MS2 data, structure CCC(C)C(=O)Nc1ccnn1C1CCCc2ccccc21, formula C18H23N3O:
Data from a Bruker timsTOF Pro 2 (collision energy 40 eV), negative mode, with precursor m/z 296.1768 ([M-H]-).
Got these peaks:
296.177;0.02 166.099;0.92 150.067;0.08 108.021;0.83 82.042;1.00
